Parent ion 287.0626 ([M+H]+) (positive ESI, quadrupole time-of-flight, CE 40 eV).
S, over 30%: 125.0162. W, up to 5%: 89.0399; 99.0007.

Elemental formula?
C12H15ClN2O2S
What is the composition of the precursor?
C12H16ClN2O2S+
For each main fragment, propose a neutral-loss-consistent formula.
89.0399 C7H5+
Translate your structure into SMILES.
S(Cc1ccccc1Cl)C(C)C(=O)NC(=O)NC
